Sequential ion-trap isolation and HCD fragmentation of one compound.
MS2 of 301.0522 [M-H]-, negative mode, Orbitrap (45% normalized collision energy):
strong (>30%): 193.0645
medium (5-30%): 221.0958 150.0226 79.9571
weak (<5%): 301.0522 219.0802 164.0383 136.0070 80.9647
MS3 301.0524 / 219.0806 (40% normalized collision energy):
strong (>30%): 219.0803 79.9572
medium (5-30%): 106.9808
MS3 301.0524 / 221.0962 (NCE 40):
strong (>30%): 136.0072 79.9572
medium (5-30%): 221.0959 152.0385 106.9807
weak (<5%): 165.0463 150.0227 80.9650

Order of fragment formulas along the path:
C8H17N2O6S2-, minus H2O3S gives C8H15N2O3S-
C8H17N2O6S2-, minus O3S gives C8H17N2O3S-
Q: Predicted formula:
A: C8H18N2O6S2
Q: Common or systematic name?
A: PIPES
Q: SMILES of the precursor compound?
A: O=S(=O)(O)CCN1CCN(CCS(=O)(=O)O)CC1
